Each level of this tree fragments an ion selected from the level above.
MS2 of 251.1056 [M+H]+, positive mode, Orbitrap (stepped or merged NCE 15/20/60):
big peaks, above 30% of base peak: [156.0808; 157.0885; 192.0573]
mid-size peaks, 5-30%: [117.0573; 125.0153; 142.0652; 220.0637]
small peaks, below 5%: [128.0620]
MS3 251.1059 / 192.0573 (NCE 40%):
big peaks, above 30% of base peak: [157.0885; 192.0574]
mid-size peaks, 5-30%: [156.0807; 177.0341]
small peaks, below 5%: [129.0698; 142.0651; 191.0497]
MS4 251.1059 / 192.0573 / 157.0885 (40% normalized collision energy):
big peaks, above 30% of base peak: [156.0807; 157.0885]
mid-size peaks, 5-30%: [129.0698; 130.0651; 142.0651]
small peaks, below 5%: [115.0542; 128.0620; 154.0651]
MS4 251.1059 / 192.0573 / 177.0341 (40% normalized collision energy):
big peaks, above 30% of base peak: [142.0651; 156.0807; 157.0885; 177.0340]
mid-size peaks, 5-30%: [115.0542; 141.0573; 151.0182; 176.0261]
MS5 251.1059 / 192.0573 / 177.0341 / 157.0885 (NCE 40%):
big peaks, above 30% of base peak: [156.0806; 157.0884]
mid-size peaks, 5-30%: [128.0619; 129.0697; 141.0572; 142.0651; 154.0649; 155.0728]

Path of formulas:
C12H16ClN4+, minus CH5N3 gives C11H11ClN+, minus Cl gives C11H11N+
C12H16ClN4+, minus CH5N3 gives C11H11ClN+, minus CH3 gives C10H8ClN+
{"formula": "C12H15ClN4", "smiles": "CNC(C)c1cn(-c2ccc(Cl)cc2C)nn1"}
